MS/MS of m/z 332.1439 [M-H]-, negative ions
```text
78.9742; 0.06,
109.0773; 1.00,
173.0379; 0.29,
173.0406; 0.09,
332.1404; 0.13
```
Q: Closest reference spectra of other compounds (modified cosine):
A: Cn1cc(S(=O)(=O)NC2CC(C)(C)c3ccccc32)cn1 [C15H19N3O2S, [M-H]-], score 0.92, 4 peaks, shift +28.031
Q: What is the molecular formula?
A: C17H23N3O2S
Q: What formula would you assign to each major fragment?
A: 173.0379 C6H9N2O2S-; 109.0773 C6H9N2-; 78.9742 HNO2S-
Q: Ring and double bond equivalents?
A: 8
Q: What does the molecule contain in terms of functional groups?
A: sulfonamide; benzene ring; pyrazole
Q: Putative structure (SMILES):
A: Cc1nn(C)c(C)c1S(=O)(=O)NC1CC(C)(C)c2ccccc21
Q: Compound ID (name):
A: N-(3,3-dimethyl-2,3-dihydro-1H-inden-1-yl)-1,3,5-trimethyl-1H-pyrazole-4-sulfonamide
Q: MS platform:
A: Bruker timsTOF Pro 2
Q: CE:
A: 40 eV
Q: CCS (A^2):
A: 180.7
